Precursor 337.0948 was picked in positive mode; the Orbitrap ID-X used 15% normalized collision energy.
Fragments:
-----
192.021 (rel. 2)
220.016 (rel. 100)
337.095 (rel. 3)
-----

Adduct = [M+H]+
Candidate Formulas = C16H17ClN2O4 (-0.5 ppm), C11H14F2N4O6 (-1.8 ppm), C11H17ClF4N2O3 (+3.4 ppm); 44 CHNOPSFCl formulas within 5 ppm
Formula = C16H17ClN2O4
Precursor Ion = C16H18ClN2O4+
Smiles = O=C(O)CCCCNC(=O)COc1ccc(Cl)c2cccnc12
